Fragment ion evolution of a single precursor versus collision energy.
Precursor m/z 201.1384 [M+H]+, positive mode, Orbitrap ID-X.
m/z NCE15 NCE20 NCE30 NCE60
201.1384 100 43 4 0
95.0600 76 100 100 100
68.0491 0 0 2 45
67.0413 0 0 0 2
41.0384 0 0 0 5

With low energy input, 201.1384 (C13H17N2+) is the prominent product ion; with high energy input, 95.0600 (C5H7N2+) is.
fragments	95.0600 C5H7N2+
formula	C13H16N2
class	Benzene and substituted derivatives / Xylenes
smiles	c1nc[nH]c1C(C)c1cccc(C)c1C
name	4-[(1S)-1-(2,3-dimethylphenyl)ethyl]-1H-imidazole
